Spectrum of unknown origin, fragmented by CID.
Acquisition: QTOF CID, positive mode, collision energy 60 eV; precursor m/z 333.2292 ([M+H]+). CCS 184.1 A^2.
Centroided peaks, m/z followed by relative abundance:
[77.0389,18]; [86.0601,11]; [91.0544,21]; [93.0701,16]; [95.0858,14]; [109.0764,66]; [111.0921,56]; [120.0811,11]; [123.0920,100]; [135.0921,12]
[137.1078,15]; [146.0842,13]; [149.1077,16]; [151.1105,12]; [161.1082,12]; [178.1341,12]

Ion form [M+H]+; neutral M computed as 333.2292 - 1.0073 = 332.2219.
Filtering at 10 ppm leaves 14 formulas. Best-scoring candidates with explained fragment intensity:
C18H28N4O2 +2.1 ppm, 100%
C11H25FN10O +6.7 ppm, 97%
C13H26F2N8 -8.8 ppm, 94%
Best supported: C18H28N4O2, mass error +2.1 ppm, RDBE 7.
Proposed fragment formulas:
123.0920 C7H11N2+, loss of C11H18N2O2
111.0921 C6H11N2+, loss of C12H18N2O2
109.0764 C6H9N2+, loss of C12H20N2O2
91.0544 C7H7+, loss of C11H22N4O2
77.0389 C6H5+, loss of C12H24N4O2
The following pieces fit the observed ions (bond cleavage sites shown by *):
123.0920 *C(*)c1c(C)nn(C)c1C
111.0921 *c1c(C)nn(C)c1C
109.0764 *c1c(C)nn(C)c1C
Note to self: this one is Cc1nn(C)c(C)c1C1OCCC1NC(=O)NC(C1CC1)C1CC1, C18H28N4O2.
